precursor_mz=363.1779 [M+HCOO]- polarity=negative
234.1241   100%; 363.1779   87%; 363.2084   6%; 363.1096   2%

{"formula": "C15H22N6O2", "fragments": "234.1241 C12H16N3O2-", "smiles": "CC(C)Cn1cc(C(=O)N2CCC(O)(Cn3ccnn3)C2)cn1", "instrument": "Bruker timsTOF Pro 2", "collision_energy": "20 eV", "ccs": "184.8"}
